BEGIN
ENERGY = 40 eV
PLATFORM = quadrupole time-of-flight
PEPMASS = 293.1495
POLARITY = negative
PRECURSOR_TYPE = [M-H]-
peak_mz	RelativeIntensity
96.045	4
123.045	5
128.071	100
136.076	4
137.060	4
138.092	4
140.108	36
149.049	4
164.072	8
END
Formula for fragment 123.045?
C7H7O2-
What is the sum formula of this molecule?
C15H22N2O4
Sum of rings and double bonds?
6
Which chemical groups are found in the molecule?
carboxylic acid, amide, piperidine
Q: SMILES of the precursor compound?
Cc1noc(C)c1CC(C)C(=O)N1CCCCC1C(=O)O
Known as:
1-[3-(3,5-dimethyl-1,2-oxazol-4-yl)-2-methylpropanoyl]piperidine-2-carboxylic acid
